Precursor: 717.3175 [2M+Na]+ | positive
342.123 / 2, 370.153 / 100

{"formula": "C21H21N3O2", "fragments": "370.153 C21H21N3NaO2+", "smiles": "C1CC1N(Cc1ccccc1)C(=O)c1nn(CC)c2ccccc2c1=O", "name": "N-benzyl-N-cyclopropyl-1-ethyl-4-oxo-1,4-dihydrocinnoline-3-carboxamide", "instrument": "Bruker timsTOF Pro 2", "collision_energy": "60 eV", "ccs": "271.0"}
